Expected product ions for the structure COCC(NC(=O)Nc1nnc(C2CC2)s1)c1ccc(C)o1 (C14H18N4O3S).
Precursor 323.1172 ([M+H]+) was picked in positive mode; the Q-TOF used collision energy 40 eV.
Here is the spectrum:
75.0021 17
77.0395 5 C6H5+
79.0552 9 C6H7+
81.0709 5 C6H9+
97.0656 9 C6H9O+
100.0224 18
109.0656 25 C7H9O+
111.0812 6 C7H11O+
125.0175 12 C5H5N2S+
139.0760 18 C8H11O2+
142.0438 100 C5H8N3S+
168.0232 54 C6H6N3OS+
Ion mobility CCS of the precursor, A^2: 180.0
